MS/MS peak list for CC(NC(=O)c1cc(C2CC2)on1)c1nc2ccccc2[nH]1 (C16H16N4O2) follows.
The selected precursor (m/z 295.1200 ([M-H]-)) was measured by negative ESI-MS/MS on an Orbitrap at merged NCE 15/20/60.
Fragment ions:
MZ RelativeIntensity Ion
65.9980 15 C3NO-
67.0184 3
108.0450 100 C6H6NO-
143.0609 5 C9H7N2-
295.1195 4 C16H15N4O2-
